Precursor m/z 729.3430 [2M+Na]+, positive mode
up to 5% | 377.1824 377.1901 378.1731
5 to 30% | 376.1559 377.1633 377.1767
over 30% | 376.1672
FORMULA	C17H27N3O3S
INSTRUMENT	Bruker timsTOF Pro 2
COLLISION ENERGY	40 eV
CCS	277.7
